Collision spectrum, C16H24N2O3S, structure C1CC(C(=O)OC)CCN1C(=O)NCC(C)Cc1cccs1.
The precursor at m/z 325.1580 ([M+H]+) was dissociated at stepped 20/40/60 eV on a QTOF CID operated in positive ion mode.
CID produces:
[(84.082, 22) C5H10N+; (94.066, 7) C6H8N+; (97.012, 8) C5H5S+; (110.061, 2) C6H8NO+; (112.077, 41) C6H10NO+; (142.087, 26) C7H12NO2+; (144.103, 100) C7H14NO2+; (170.082, 30) C8H12NO3+; (325.159, 28) C16H25N2O3S+]
Collision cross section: 174.6
